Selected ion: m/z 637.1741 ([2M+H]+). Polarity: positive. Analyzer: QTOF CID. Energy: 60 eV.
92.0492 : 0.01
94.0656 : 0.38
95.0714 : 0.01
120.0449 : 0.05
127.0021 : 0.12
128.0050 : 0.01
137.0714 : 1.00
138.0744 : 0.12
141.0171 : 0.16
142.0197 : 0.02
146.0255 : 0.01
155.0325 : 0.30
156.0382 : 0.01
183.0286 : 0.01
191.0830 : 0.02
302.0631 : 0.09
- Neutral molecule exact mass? 318.0838
- Write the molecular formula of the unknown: C16H15FN2O2S
- Which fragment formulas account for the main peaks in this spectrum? 155.0325 C8H8FS+; 137.0714 C7H9N2O+; 94.0656 C6H8N+
- List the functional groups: amide, thioether, benzene ring, aryl fluoride
- Compound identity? 3-{3-[(4-fluorophenyl)sulfanyl]propanamido}benzamide
- Which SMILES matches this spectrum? NC(=O)c1cccc(NC(=O)CCSc2ccc(F)cc2)c1
